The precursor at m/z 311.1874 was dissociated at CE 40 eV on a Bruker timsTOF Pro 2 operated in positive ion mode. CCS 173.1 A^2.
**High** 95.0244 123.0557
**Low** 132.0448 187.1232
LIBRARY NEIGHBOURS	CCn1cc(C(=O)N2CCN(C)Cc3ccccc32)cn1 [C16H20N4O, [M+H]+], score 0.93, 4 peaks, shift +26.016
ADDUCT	[M+H]+
CANDIDATE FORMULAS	C15H31FOS2 (+0.3 ppm), C18H22N4O (+2.5 ppm), C12H24F2N4O3 (-4.9 ppm), C14H28ClFN2O2 (-7.1 ppm), C12H27ClN4O3 (+9.5 ppm); 23 CHNOPSFCl formulas within 10 ppm
FORMULA	C18H22N4O
FRAGMENTS	132.0448 C8H6NO+, 123.0557 C6H7N2O+, 95.0244 C4H3N2O+
SMILES	CCn1cc(C(=O)N2CC3CCCN3Cc3ccccc32)cn1
NAME	9-(1-ethyl-1H-pyrazole-4-carbonyl)-3,9-diazatricyclo[8.4.0.0,3,7]tetradeca-1(14),10,12-triene
